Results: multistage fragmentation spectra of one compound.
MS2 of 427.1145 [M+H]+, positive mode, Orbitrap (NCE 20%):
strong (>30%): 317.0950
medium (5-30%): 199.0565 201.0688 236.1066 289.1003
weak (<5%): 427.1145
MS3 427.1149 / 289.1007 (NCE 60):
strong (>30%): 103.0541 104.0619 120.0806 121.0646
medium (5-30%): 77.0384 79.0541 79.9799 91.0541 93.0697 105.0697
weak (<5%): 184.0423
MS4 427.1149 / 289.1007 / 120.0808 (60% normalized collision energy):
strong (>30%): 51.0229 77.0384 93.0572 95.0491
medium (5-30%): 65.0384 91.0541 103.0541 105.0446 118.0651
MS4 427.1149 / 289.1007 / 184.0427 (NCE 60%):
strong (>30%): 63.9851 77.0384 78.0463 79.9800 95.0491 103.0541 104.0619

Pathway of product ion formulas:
C22H23N2O3S2+, minus C7H6OS gives C15H17N2O2S+, minus C7H7NO2S gives C8H10N+
C22H23N2O3S2+, minus C7H6OS gives C15H17N2O2S+, minus C7H7N gives C8H10NO2S+
- Best-fit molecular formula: C22H22N2O3S2
- Compound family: Benzenoids > Benzene and substituted derivatives > Benzenesulfonamides
- SMILES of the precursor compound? NS(=O)(=O)c1ccc(CCNC(=O)C(Sc2ccccc2)c2ccccc2)cc1
